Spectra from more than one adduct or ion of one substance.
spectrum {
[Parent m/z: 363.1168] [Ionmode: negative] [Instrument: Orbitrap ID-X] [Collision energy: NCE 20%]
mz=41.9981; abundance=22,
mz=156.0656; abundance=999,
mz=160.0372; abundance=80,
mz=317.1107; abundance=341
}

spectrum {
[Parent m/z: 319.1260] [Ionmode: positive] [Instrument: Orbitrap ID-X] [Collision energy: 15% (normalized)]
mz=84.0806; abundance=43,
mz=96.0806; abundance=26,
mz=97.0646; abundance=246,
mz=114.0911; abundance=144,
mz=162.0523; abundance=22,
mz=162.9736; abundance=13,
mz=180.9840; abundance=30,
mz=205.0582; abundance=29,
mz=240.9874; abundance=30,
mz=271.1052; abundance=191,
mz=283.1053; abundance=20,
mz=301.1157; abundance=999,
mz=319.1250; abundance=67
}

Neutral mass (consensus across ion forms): 318.1186 from 363.1168 as [M+HCOO]-; 318.1187 from 319.1260 as [M+H]+
Q: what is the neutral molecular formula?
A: C14H17F3N2O3
Q: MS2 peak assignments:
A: from the [M+HCOO]- precursor, 317.1107 C14H16F3N2O3-; 160.0372 C7H5F3N-
Q: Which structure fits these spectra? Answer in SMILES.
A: O=C(NCC1(O)CCOCC1)Nc1ccccc1C(F)(F)F
